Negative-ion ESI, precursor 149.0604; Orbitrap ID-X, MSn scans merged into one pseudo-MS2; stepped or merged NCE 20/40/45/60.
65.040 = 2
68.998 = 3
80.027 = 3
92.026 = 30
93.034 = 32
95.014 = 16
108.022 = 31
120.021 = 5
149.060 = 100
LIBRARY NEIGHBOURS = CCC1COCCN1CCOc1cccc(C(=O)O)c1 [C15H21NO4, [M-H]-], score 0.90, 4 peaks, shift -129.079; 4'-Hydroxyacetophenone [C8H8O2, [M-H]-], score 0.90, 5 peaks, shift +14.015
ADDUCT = [M-H]-
FORMULA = C9H10O2
FRAGMENTS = 120.021 C7H4O2-; 93.034 C6H5O-; 92.026 C6H4O-
CLASS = Organooxygen compounds / Carbonyl compounds
SMILES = CCC(=O)c1ccc(O)cc1
NAME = 4'-Hydroxypropiophenone
